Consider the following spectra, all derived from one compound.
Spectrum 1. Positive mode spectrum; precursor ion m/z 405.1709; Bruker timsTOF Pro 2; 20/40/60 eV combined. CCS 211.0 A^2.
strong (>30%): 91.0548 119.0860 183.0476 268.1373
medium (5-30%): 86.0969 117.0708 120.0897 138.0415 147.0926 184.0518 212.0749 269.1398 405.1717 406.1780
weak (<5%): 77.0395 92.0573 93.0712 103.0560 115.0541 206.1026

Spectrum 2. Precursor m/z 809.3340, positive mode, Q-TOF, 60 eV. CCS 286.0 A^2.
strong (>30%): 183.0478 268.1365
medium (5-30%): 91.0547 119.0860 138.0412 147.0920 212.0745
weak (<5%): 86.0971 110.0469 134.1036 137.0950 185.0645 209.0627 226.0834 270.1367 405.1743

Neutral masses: 404.1636 from 405.1709 as [M+H]+; 404.1634 from 809.3340 as [2M+H]+.
1. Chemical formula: C18H24N6O3S
2. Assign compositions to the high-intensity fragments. from the [M+H]+ precursor, 268.1373 C14H22NO2S+; 183.0476 C9H11O2S+; 138.0415 C4H4N5O+; 119.0860 C9H11+; 91.0548 C7H7+
3. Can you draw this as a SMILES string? CC(C)CC(NS(=O)(=O)c1ccc(C(C)C)cc1)c1nc(-c2nnc[nH]2)no1
